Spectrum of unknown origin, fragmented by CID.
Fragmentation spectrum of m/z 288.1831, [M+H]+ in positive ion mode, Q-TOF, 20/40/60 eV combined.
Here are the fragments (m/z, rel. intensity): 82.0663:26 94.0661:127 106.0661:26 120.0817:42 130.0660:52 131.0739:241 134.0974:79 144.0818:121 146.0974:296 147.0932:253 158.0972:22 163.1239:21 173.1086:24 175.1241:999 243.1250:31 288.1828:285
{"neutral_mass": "287.1746", "precursor_ion": "C15H22N5O+", "fragments": "175.1241 C11H15N2+, 147.0932 C9H11N2+, 146.0974 C10H12N+, 131.0739 C9H9N+, 94.0661 C6H8N+", "formula": "C15H21N5O", "rdbe": "8", "groups": "tertiary amine, aniline nitrogen, pyridine, pyrrolidine", "smiles": "Cc1cccc(C2CCCN2Cc2nc(N(C)C)no2)n1"}
